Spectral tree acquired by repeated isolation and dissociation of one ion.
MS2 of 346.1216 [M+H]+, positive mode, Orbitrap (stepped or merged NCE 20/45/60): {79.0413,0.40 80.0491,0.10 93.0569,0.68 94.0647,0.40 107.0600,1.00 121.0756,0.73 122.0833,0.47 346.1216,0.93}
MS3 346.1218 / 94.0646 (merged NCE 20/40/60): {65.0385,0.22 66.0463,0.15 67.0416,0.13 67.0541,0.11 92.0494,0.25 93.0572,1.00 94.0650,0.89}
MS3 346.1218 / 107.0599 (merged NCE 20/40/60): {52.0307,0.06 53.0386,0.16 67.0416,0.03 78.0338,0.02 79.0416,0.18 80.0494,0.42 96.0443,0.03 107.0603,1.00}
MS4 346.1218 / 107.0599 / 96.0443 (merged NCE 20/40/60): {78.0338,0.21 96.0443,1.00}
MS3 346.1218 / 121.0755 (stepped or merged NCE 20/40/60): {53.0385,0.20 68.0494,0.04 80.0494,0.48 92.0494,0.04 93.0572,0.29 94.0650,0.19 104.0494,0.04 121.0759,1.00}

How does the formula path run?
C17H20N3O3S+, minus C11H12N2O3S gives C6H8N+
C17H20N3O3S+, minus C11H13NO3S gives C6H7N2+
C17H20N3O3S+, minus C10H11NO3S gives C7H9N2+
1. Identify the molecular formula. C17H19N3O3S
2. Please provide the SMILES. CN(Cc1cccnc1)S(=O)(=O)c1ccc2c(c1)CCCC(=O)N2
3. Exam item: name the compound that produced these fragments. N-methyl-2-oxo-N-[(pyridin-3-yl)methyl]-2,3,4,5-tetrahydro-1H-1-benzazepine-7-sulfonamide
